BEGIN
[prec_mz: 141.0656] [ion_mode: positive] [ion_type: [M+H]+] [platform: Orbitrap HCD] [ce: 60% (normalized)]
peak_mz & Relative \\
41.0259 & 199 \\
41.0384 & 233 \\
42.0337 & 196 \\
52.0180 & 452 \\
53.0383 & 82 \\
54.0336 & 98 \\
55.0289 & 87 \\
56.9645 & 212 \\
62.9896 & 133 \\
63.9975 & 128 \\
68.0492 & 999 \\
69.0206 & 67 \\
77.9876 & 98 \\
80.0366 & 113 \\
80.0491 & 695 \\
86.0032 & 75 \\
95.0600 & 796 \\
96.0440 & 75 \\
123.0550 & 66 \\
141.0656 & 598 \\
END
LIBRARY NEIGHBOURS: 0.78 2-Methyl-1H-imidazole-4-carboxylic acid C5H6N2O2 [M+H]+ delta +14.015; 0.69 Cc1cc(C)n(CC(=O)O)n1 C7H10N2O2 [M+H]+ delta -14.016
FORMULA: C6H8N2O2
PRECURSOR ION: C6H9N2O2+
FRAGMENTS: 123.0550 C6H7N2O+, 95.0600 C5H7N2+, 80.0491 C5H6N+, 80.0366 C4H4N2+, 52.0180 C3H2N+
SMILES: CCc1ncc(C(=O)O)[nH]1
